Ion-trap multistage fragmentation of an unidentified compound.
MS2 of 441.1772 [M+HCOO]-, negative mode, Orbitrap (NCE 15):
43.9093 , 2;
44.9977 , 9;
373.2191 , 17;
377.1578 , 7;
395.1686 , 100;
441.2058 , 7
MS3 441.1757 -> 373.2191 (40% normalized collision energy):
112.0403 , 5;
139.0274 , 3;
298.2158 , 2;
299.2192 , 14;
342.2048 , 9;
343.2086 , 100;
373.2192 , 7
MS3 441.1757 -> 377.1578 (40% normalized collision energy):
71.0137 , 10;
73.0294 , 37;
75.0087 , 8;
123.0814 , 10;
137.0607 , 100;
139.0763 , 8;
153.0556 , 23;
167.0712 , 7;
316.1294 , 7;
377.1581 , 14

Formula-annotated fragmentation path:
C21H29O10- -(CH4O3)-> C20H25O7-
Composition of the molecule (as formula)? C20H28O8
What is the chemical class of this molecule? Lipids and lipid-like molecules > Prenol lipids > Terpene lactones
Natural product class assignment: Terpenoids; Triterpenoids; Quassinoids
Top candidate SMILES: CC1=CC(=O)C(O)C2(C)C1CC1OC(=O)C(O)C3(O)C(C)C(O)C(O)C2C13C
What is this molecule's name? 14,15beta-dihydroxyklaineanone
Which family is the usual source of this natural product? Simaroubaceae
